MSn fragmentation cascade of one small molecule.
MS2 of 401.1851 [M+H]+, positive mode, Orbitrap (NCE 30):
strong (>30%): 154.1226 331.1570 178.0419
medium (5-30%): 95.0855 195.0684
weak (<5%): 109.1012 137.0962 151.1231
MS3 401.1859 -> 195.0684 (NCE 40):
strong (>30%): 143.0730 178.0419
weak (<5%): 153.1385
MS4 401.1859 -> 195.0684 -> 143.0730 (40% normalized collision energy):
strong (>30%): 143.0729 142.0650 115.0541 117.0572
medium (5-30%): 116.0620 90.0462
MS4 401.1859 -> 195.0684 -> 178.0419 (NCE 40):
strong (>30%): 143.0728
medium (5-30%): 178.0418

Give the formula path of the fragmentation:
C20H26ClN6O+ -(C10H14N4O)-> C10H12ClN2+ -(ClH3N)-> C10H9N+
C20H26ClN6O+ -(C10H14N4O)-> C10H12ClN2+ -(H3N)-> C10H9ClN+
formula: C20H25ClN6O
smiles: O=C(CC1(Cn2cnnn2)CCCCC1)NCCc1c[nH]c2ccc(Cl)cc12
